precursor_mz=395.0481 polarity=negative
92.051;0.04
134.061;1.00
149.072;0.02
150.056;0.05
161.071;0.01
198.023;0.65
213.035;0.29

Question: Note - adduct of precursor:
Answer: [M-H]-
Question: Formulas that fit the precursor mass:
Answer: C20H10F2N2O5 (-1.0 ppm), C17H17ClN2O5S (+1.8 ppm), C21H6F2N6O (-4.4 ppm), C14H12F4N2O7 (-6.8 ppm); 228 CHNOPSFCl formulas within 10 ppm
Question: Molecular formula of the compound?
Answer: C17H17ClN2O5S
Question: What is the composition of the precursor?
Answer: C17H16ClN2O5S-
Question: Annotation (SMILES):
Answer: CC(=O)Nc1ccc(S(=O)(=O)NC(Cc2ccc(Cl)cc2)C(=O)O)cc1
Question: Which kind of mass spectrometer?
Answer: Bruker timsTOF Pro 2
Question: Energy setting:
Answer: 40 eV
Question: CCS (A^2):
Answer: 192.6
